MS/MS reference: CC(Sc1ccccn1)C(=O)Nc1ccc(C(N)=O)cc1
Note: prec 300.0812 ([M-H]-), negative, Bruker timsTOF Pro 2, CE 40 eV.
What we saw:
dominant, 30-100%: 110.0074 [C5H4NS-]; 152.0175 [C7H6NOS-]; 212.0834
intermediate, 5-30%: 109.0120 [C6H5S-]; 134.0065 [C7H4NS-]; 169.0764; 194.0715
minor, 0-5%: 92.0497 [C6H6N-]; 135.0540; 169.0802
